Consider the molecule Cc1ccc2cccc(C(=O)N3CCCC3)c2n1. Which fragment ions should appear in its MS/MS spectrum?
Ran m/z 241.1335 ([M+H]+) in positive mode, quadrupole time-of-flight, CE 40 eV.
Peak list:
small [0-5%]: m/z 140.051 141.058
large [30-100%]: m/z 115.055 142.066 170.061
